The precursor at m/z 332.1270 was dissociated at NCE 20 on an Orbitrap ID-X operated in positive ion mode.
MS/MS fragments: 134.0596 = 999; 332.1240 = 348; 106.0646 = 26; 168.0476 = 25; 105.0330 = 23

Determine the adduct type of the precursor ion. [M+H]+
Calculate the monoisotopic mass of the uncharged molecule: 331.1208
Molecular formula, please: C21H17NO3
Annotation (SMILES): CN(C(=O)Oc1ccc(C(=O)c2ccccc2)cc1)c1ccccc1
Substance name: 4-benzoylphenyl methyl(phenyl)carbamate
